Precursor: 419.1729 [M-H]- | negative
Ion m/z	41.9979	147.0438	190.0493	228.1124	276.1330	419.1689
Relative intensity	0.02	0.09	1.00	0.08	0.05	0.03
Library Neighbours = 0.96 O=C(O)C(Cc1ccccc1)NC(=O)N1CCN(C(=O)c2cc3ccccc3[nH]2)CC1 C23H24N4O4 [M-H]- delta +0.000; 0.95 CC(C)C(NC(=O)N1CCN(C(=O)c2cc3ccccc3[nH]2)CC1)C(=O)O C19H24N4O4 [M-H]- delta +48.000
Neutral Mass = 420.1798
Formula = C23H24N4O4
Precursor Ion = C23H23N4O4-
Smiles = O=C(O)C(Cc1ccccc1)NC(=O)N1CCN(C(=O)c2c[nH]c3ccccc23)CC1
Instrument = Orbitrap ID-X
Collision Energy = NCE 20%
